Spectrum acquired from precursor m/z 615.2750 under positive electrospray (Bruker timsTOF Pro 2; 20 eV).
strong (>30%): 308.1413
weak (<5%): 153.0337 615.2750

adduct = [2M+H]+
neutral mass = 307.1332
formula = C15H18FN3O3
smiles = COc1ccc(C(=O)N2CCC3C(C2)NC(=O)N3C)c(F)c1
